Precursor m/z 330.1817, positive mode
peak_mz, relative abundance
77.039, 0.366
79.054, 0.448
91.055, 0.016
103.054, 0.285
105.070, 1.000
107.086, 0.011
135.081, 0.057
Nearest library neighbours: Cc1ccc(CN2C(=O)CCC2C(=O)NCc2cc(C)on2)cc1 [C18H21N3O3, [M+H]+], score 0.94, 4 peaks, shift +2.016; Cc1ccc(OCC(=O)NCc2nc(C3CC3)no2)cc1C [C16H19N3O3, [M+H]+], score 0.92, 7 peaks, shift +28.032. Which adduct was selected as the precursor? [M+H]+. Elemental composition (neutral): C18H23N3O3. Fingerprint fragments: 77.039 = phenyl. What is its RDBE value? 9. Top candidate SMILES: C(C)(C)c1nc(C)c(C(=O)NCc2ccc(C)cc2OC)c(=O)[nH]1. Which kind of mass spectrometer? Bruker timsTOF Pro 2. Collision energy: 60 eV. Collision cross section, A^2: 185.9.
